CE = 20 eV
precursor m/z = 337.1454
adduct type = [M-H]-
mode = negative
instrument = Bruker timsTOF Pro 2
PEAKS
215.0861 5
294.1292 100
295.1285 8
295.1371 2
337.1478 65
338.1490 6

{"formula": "C14H22N6O2S", "smiles": "n1(C(C)C)c(C(C)C)cnc1S(=O)(=O)Cc1nnnn1C1CC1"}
